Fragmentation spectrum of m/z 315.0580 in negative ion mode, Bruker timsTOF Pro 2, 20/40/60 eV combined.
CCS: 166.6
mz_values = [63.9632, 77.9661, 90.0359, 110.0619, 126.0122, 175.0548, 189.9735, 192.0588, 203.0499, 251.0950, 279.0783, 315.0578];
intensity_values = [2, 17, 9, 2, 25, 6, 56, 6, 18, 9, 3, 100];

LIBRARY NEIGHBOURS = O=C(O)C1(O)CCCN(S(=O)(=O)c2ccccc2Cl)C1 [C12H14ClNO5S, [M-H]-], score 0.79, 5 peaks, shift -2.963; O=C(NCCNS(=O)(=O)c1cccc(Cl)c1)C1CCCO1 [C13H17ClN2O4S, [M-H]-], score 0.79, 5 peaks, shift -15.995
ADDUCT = [M-H]-
FORMULA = C13H17ClN2O3S
SMILES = c1cccc(S(=O)(=O)NC2(C(=O)NC)CCCC2)c1Cl
